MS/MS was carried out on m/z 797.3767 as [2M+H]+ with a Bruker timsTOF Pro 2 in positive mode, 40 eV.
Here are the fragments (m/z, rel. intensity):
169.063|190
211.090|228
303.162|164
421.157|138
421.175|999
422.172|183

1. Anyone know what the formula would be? C22H26N2O5
2. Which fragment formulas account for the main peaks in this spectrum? 169.063 C12H9O+
3. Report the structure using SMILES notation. COc1ccccc1Oc1ccc(NC(=O)C(C)NC(=O)C2CCOCC2)cc1
